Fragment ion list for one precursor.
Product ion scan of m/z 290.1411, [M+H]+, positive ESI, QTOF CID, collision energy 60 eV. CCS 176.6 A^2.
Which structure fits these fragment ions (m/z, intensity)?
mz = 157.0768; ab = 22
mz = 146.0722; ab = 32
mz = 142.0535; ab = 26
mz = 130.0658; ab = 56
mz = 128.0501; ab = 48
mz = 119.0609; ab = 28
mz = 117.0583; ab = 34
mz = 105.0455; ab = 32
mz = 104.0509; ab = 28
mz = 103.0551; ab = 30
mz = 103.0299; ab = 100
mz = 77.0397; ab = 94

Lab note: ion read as [M+H]+, so M = 290.1411 - 1.0073 = 289.1338 Da.
22 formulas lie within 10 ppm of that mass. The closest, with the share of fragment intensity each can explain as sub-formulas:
C14H16FN5O -0.2 ppm, 100%
C16H20ClN3 -2.6 ppm, 100%
C17H15N5 +3.7 ppm, 100%
C14H19N5S -7.9 ppm, 100%
C7H21FN5O4P +8.0 ppm, 61%
Parsimony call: C17H15N5 (+3.7 ppm, RDBE 13) beats C16H20ClN3, which covers the fragments equally but needs more heteroatom kinds.
What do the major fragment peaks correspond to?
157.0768 C10H9N2+, loss of C7H7N3
146.0722 C8H8N3+, loss of C9H8N2
142.0535 C9H6N2+, loss of C8H10N3
128.0501 C9H6N+, loss of C8H10N4
119.0609 C7H7N2+, loss of C10H9N3
105.0455 C6H5N2+, loss of C11H11N3
104.0509 C7H6N+, loss of C10H10N4
103.0299 C6H3N2+, loss of C11H13N3
77.0397 C6H5+, loss of C11H11N5; phenyl
Identity: 6-{methyl[(1-phenyl-1H-pyrazol-4-yl)methyl]amino}pyridine-3-carbonitrile, C17H15N5, structure CN(Cc1cnn(-c2ccccc2)c1)c1ccc(C#N)cn1.
